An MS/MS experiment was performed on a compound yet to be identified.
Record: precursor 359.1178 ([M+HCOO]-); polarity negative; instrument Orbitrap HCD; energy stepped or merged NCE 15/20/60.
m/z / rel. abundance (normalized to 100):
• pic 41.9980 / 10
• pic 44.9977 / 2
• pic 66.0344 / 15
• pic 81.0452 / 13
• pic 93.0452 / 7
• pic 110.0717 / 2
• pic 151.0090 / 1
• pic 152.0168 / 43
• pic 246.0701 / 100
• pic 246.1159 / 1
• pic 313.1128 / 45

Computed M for [M+HCOO]-: 359.1178 - 44.9982 = 314.1196
Elemental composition C16H18N4OS (-1.7 ppm, RDBE 10), picked from 20 formulas within 5 ppm.
Peak-by-peak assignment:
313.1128 C16H17N4OS-, loss of formic acid from the adduct (CH2O2)
246.0701 C12H12N3OS-, loss of C5H7NO2
93.0452 C5H5N2-, loss of C12H14N2O3S
81.0452 C4H5N2-, loss of C13H14N2O3S
66.0344 C4H4N-, loss of C13H15N3O3S
41.9980 CNO-, loss of C16H19N3O2S; cyanate
Substructure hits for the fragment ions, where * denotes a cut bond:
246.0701 *C(CC(=O)NCCc1cnc[nH]1)c1ccsc1
93.0452 *CCc1cnc[nH]1
81.0452 *Cc1cnc[nH]1
66.0344 *n1cccc1
Formula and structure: C16H18N4OS; O=C(CC(c1ccsc1)n1cccc1)NCCc1cnc[nH]1
